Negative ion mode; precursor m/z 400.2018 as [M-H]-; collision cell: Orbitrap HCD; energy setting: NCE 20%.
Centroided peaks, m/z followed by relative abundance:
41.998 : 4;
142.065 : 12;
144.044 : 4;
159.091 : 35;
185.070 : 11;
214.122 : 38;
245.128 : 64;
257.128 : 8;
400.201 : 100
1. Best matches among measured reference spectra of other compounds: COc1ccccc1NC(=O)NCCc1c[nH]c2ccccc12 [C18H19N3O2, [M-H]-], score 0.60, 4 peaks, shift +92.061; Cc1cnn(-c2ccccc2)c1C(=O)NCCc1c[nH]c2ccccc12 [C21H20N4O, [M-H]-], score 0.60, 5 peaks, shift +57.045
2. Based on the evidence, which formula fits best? C25H27N3O2
3. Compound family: Carboxylic acids and derivatives / Amino acids, peptides, and analogues
4. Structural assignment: CC(C)CC(C(=O)N1CCc2[nH]c3ccccc3c2C1)N1Cc2ccccc2C1=O
